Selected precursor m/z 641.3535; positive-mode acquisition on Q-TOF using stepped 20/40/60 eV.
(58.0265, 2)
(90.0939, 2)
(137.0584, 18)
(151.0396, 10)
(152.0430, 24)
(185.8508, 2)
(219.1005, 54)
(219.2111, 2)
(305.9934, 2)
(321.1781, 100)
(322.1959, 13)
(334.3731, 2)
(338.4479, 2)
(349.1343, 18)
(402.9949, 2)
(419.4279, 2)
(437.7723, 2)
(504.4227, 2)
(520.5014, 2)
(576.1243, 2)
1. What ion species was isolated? [2M+H]+
2. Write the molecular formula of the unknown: C17H24N2O4
3. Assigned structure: COc1ccc(C(=O)N(C)CCC(N)=O)c(OC2CCCC2)c1
